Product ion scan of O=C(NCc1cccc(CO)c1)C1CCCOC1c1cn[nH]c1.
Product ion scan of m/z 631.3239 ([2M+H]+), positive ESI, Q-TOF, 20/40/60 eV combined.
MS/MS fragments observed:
298.1561:999[C17H20N3O2+] 255.1489:38 214.1002:72 185.1057:36 171.0920:54 153.1021:78[C8H13N2O+] 105.0690:61[C8H9+] 81.0436:37[C4H5N2+]
Ion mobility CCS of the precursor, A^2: 238.8
